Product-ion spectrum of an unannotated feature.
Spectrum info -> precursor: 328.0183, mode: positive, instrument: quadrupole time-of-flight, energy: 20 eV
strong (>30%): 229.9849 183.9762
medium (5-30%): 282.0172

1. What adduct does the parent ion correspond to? [M+H]+
2. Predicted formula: C13H14BrNO4
3. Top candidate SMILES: OC(=O)C(NC(=O)C1CCOC1)c1ccccc1Br
4. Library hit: 2-(2-bromophenyl)-2-[(oxolan-3-yl)formamido]acetic acid
